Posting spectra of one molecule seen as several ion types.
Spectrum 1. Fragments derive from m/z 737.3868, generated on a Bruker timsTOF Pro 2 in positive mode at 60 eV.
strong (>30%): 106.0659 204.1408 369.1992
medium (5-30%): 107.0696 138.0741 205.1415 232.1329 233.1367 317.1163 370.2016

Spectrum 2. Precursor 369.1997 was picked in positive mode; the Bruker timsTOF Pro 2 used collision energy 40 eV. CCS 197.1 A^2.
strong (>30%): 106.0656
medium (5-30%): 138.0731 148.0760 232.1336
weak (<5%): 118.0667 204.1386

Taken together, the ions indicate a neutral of 368.1898 from 737.3868 as [2M+H]+; 368.1924 from 369.1997 as [M+H]+.
Q: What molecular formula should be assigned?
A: C19H26F2N2O3
Q: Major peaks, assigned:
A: from the [M+H]+ precursor, 232.1336 C14H18NO2+, 204.1386 C13H18NO+, 148.0760 C9H10NO+, 138.0731 C5H10F2NO+, 106.0656 C7H8N+
Q: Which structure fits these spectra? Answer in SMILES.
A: CC(C)(C)CC(=O)Nc1ccc(CC(=O)N2CCOCC(F)(F)C2)cc1
